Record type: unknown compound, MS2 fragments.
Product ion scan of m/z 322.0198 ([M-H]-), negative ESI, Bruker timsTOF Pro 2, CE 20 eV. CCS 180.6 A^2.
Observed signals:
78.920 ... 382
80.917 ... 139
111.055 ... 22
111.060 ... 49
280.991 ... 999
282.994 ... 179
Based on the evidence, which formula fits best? C13H14BrN3O2. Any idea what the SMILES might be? c1(Br)ccc(CNC(=O)Nc2c(C)noc2C)cc1. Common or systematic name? 1-[(4-bromophenyl)methyl]-3-(3,5-dimethyl-1,2-oxazol-4-yl)urea.
